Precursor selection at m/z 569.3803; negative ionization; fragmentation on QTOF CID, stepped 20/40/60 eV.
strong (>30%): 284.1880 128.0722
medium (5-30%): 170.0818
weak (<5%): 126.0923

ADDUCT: [2M-H]-
FORMULA: C15H27NO4
FRAGMENTS: 284.1880 C15H26NO4-; 170.0818 C8H12NO3-; 128.0722 C6H10NO2-; 126.0923 C7H12NO-
SMILES: CCCC(O)(CCC)CC(=O)N1CCCCC1C(=O)O
